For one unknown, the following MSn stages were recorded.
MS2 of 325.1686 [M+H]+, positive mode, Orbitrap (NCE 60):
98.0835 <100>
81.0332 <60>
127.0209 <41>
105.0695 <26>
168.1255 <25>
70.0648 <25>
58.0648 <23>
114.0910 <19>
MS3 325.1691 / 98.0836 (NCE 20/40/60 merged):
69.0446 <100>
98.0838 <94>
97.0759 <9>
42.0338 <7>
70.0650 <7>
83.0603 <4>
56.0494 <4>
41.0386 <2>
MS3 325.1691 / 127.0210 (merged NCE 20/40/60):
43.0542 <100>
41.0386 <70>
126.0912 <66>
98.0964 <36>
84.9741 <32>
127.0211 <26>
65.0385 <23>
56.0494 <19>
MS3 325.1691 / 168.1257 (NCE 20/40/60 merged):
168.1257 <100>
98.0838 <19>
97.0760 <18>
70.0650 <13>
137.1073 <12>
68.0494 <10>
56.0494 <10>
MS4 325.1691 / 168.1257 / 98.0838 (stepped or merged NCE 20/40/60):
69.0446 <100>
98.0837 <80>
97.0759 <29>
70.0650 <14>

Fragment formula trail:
C15H25N4O2S+, minus C10H15N2O2S gives C5H10N2+
C15H25N4O2S+, minus C6H9N2OS gives C9H16N2O+, minus C4H6O gives C5H10N2+
formula	C15H24N4O2S
smiles	CCCc1nnsc1C(=O)N1CCCN(C2CCOC2)CC1
